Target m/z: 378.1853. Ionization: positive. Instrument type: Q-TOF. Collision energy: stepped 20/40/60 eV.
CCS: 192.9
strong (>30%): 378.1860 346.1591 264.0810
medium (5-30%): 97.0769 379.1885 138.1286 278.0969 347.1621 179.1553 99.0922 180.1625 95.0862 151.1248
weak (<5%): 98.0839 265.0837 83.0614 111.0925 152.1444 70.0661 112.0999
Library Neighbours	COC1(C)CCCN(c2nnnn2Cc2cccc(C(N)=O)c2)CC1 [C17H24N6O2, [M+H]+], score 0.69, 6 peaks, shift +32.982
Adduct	[M+H]+
Candidate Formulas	C19H27N3O3S (+1.9 ppm), C16H31ClF3NOS (+3.5 ppm), C12H24FN9O2S (+6.0 ppm); 69 CHNOPSFCl formulas within 10 ppm
Formula	C19H27N3O3S
Fragments	346.1591 C18H24N3O2S+, 264.0810 C12H14N3O2S+, 97.0769 C5H9N2+
Neutral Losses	CH4O (methanol) to 346.1591
Name	2-{[4-(2-cyclopentyl-2-methoxyethyl)piperazin-1-yl]sulfonyl}benzonitrile
Smiles	COC(CN1CCN(S(=O)(=O)c2ccccc2C#N)CC1)C1CCCC1
